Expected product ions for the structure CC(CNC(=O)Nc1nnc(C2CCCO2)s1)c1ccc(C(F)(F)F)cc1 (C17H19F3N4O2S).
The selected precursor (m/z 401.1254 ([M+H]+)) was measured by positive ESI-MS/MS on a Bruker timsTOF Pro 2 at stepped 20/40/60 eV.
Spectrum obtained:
71.0491 [15]
102.0122 [22]
152.0285 [5]
154.0438 [15]
172.0545 [100]
174.0509 [5]
198.0339 [6]
401.1256 [54]
CCS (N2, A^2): 182.0
